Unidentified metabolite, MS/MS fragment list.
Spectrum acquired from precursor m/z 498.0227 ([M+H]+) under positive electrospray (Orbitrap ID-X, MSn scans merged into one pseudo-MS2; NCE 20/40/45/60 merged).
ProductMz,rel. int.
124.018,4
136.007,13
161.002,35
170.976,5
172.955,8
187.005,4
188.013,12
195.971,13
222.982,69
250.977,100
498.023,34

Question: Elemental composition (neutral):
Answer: C19H17Cl2N5O3S2
Question: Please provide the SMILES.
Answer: CS(=O)(=O)N1CCC(c2nnc3sc(-c4ccc(-c5ccc(Cl)cc5Cl)o4)nn23)CC1
